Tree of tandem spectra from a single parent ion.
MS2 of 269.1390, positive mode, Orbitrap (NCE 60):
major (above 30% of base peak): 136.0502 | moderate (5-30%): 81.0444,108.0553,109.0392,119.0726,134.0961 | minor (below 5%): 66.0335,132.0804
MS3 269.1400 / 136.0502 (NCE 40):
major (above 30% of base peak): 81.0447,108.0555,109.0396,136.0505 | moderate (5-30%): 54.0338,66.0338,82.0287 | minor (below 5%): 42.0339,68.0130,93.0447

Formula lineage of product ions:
C15H17N4O+, minus C9H11N gives C6H6N3O+
1. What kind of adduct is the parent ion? [M+H]+
2. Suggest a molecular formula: C15H16N4O
3. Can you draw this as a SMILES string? Cc1ccc2c(c1)CCN2C(=O)Nc1cnc(C)nc1
